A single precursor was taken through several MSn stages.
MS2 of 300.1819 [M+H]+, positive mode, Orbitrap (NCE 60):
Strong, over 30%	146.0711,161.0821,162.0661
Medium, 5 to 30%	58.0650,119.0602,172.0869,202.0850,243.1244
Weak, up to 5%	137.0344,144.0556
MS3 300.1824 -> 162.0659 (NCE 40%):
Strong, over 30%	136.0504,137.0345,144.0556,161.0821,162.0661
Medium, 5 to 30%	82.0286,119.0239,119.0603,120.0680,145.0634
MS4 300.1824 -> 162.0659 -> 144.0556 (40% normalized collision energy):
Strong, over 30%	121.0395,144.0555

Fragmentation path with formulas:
C16H22N5O+ -(C8H14N2)-> C8H8N3O+ -(H2O)-> C8H6N3+
Empirical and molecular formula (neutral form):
C16H21N5O
Identify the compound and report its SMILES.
CN1CCN(c2ccc(-c3noc(CC4CC4)n3)cn2)CC1
